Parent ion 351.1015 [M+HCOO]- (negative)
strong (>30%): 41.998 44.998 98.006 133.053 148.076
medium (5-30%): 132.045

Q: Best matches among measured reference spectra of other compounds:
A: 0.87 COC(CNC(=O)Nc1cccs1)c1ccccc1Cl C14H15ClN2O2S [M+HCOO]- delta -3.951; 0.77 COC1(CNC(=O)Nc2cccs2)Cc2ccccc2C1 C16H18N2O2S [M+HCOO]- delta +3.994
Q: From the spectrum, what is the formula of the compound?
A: C15H18N2O3S
Q: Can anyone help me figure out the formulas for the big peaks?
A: 148.076 C9H10NO-; 98.006 C4H4NS-; 41.998 CNO-
Q: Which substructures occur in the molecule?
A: methoxy, urea, benzene ring, thiophene
Q: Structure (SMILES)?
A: COc1cccc(C(CNC(=O)Nc2cccs2)OC)c1
Q: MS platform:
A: Orbitrap ID-X
Q: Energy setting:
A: NCE 60%
